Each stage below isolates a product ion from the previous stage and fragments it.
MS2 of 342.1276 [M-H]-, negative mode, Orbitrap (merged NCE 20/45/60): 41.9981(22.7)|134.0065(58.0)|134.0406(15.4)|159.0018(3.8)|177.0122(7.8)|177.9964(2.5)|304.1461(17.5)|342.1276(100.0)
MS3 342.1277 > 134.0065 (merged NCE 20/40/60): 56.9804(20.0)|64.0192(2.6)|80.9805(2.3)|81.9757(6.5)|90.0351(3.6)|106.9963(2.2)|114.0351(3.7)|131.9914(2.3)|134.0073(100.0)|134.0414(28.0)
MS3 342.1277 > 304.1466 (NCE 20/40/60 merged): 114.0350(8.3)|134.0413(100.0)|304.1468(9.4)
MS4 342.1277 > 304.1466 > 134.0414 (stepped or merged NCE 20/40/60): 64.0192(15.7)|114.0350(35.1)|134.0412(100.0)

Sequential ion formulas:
C18H20N3O2S- -(C11H16N2O2)-> C7H4NS-
1. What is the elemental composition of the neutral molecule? C18H21N3O2S
2. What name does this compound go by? N-(1-cyclohexyl-5-oxopyrrolidin-3-yl)thieno[3,2-b]pyridine-6-carboxamide
3. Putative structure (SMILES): C1(=O)CC(NC(=O)c2cnc3ccsc3c2)CN1C1CCCCC1
